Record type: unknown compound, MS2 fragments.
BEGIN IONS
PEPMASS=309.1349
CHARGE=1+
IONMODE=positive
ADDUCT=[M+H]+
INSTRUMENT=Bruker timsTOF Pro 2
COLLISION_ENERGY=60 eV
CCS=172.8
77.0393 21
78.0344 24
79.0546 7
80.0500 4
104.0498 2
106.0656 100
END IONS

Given [M+H]+, one obtains M = 309.1349 - 1.0073 = 308.1276 Da.
Elemental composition C17H16N4O2 (+1.0 ppm, RDBE 12), picked from 36 formulas within 10 ppm.
Explained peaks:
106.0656 C7H8N+, loss of C10H9N3O2
80.0500 C5H6N+, loss of C12H11N3O2
78.0344 C5H4N+, loss of C12H13N3O2
77.0393 C6H5+, loss of C11H12N4O2; phenyl
The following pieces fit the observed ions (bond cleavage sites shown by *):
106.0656 *CCc1cccnc1
80.0500 *c1cccnc1
78.0344 *c1cccnc1
Solution: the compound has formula C17H16N4O2 and SMILES Cc1cc(C(=O)OCCc2cccnc2)ccc1-n1cncn1.
